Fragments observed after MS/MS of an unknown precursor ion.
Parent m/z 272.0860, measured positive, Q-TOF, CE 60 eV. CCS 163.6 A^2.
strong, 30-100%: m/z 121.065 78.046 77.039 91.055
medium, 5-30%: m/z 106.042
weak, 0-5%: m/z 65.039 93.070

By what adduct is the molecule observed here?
[M+H]+
Formula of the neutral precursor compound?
C14H13N3OS
Give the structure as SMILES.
COc1ccc(CNc2ncnc3ccsc23)cc1
